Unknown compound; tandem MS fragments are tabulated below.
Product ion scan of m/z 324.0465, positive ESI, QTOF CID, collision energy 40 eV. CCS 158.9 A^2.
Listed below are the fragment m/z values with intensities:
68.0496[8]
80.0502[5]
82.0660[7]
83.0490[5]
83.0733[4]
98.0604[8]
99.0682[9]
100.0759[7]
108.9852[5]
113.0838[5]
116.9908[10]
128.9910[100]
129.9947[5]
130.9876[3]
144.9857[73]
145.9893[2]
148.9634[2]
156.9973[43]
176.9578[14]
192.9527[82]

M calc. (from [M+H]+): 324.0465 - 1.0073 = 323.0392 Da
Taking C12H15ClFNO4S from the 87 candidates at 10 ppm (-0.7 ppm error, RDBE 5).
Fragment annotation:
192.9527 C6H3ClFO2S+, loss of C6H13NO2
176.9578 C6H3ClFOS+, loss of C6H13NO3
128.9910 C6H3ClF+, loss of C6H13NO4S
99.0682 C5H9NO+, loss of C7H7ClFO3S
98.0604 C5H8NO+, loss of C7H8ClFO3S
Structural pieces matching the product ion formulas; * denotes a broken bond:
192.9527 *S(=O)(=O)c1ccc(F)cc1Cl
128.9910 *c1ccc(F)cc1Cl
Our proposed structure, COC1CC(CO)N(S(=O)(=O)c2ccc(F)cc2Cl)C1, matches the formula C12H15ClFNO4S.
